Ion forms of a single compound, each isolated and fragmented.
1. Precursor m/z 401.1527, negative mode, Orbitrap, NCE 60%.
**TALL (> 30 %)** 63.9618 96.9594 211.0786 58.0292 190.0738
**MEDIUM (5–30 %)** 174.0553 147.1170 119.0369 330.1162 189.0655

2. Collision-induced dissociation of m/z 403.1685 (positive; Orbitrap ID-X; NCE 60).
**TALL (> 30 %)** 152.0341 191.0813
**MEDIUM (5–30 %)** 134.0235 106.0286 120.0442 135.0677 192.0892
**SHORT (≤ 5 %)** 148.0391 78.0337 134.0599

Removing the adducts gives 402.1600 from 401.1527 as [M-H]-; 402.1612 from 403.1685 as [M+H]+.
Q: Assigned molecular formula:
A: C21H26N2O4S
Q: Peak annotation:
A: from the [M+H]+ precursor, 191.0813 C10H11N2O2+; 135.0677 C8H9NO+; 134.0235 C7H4NO2+; 120.0442 C7H6NO+; 106.0286 C6H4NO+
Q: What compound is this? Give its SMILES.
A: Cc1c(C)c(C)c(S(=O)(=O)Nc2ccc3c(c2)C(=O)N(C)CCO3)c(C)c1C
